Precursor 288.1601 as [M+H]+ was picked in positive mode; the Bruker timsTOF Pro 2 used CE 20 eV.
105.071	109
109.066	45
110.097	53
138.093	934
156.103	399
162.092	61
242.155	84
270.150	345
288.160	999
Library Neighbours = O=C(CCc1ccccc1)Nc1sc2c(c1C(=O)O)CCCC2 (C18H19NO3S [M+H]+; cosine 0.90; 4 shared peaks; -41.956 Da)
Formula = C17H21NO3
Fragments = 270.150 C17H20NO2+; 242.155 C16H20NO+; 156.103 C8H14NO2+; 138.093 C8H12NO+; 105.071 C8H9+
Neutral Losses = H2O (water) to 270.150, CH2O2 (formic acid (or H2O + CO)) to 242.155
Smiles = Cc1ccccc1CC(=O)N1CCC2(CC1)CC2C(=O)O
